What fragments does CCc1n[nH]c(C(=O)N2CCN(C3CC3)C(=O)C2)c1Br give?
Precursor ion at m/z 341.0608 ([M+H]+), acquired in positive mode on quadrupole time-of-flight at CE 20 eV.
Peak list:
S (above 30% of base peak): [200.966 [C6H6BrN2O+],244.008 [C8H11BrN3O+],313.066 [C12H18BrN4O+],341.061 [C13H18BrN4O2+]]
M (5-30%): [112.100 [C6H12N2+],113.107 [C6H13N2+],141.102 [C7H13N2O+],284.003 [C10H11BrN3O2+],284.040 [C11H15BrN3O+]]
W (below 5%): [111.092 [C6H11N2+],241.992 [C8H9BrN3O+],285.036 [C10H14BrN4O+]]
